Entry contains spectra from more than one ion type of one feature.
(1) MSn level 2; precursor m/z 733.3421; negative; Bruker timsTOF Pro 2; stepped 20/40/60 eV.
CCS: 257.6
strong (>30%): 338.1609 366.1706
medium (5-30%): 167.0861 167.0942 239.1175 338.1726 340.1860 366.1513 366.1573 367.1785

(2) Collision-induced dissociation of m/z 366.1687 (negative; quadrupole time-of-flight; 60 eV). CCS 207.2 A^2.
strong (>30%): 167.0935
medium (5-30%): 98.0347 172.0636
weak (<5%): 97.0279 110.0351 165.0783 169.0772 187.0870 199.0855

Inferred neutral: 367.1747 from 733.3421 as [2M-H]-, 367.1760 from 366.1687 as [M-H]-
{"formula": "C18H21N7O2", "fragments": "from the [M-H]- precursor, 167.0935 C7H11N4O-, 165.0783 C7H9N4O-, 110.0351 C4H4N3O-, 98.0347 C3H4N3O-", "smiles": "CCc1ccccc1-n1cc(C(=O)N2CCCC(c3nc(=O)[nH][nH]3)C2)nn1", "name": "5-{1-[1-(2-ethylphenyl)-1H-1,2,3-triazole-4-carbonyl]piperidin-3-yl}-2,3-dihydro-1H-1,2,4-triazol-3-one"}
